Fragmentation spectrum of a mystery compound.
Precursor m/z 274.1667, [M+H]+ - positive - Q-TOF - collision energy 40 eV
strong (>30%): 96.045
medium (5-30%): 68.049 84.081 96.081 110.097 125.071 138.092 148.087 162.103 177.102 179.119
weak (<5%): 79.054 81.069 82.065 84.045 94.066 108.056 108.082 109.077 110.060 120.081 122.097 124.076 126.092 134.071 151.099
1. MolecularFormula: C14H19N5O
2. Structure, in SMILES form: n1oc(CN2CCC(Nc3cccnn3)CC2)cc1C
